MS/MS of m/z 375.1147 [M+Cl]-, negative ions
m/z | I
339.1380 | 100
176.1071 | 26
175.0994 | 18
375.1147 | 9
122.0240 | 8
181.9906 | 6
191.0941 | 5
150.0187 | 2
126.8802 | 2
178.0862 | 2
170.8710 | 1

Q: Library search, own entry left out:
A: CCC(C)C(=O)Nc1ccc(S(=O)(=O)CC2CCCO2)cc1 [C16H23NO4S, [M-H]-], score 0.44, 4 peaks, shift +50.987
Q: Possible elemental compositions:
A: C14H26F2N2OS2 (-0.5 ppm), C16H24N2O4S (-1.1 ppm), C10H25N6O3PS (+1.9 ppm), C9H21F5N6S (-4.6 ppm); 30 CHNOPSFCl formulas within 5 ppm
Q: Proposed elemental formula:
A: C16H24N2O4S
Q: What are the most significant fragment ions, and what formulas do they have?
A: 339.1380 C16H23N2O4S-
Q: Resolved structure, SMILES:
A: CC(C)(C)C(=O)Nc1ccc(S(=O)(=O)NCC2CCCO2)cc1
Q: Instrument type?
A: Orbitrap ID-X
Q: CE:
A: stepped or merged NCE 15/20/60
